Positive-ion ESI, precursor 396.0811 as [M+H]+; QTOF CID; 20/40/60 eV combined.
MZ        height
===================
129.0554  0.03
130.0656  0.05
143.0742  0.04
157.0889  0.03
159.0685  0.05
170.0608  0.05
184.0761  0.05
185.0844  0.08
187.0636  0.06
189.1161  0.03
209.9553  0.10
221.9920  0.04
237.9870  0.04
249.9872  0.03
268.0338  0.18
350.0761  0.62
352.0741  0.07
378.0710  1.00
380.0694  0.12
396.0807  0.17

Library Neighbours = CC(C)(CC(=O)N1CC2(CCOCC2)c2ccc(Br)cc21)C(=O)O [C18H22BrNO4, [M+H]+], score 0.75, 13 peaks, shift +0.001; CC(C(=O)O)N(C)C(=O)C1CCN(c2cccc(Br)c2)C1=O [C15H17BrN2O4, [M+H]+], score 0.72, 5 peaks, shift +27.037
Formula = C18H22BrNO4
Precursor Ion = C18H23BrNO4+
Fragments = 378.0710 C18H21BrNO3+, 350.0761 C17H21BrNO2+, 268.0338 C12H15BrNO+, 209.9553 C8H5BrNO+, 185.0844 C12H11NO+
Neutral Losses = H2O (water) to 378.0710; CH2O2 (formic acid (or H2O + CO)) to 350.0761
Smiles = CC(CC(=O)O)CC(=O)N1CC2(CCOCC2)c2ccc(Br)cc21
Name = 5-{6-bromo-1,2-dihydrospiro[indole-3,4'-oxan]-1-yl}-3-methyl-5-oxopentanoic acid
